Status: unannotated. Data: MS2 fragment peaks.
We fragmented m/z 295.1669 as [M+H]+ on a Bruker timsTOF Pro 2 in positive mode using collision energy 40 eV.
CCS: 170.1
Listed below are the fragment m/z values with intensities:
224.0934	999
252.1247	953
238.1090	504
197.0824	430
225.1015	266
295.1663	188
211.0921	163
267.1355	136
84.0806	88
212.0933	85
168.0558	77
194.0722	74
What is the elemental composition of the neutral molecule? C16H18N6. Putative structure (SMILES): c1ccc(-n2ncc3c(N4CCCNCC4)ncnc32)cc1.
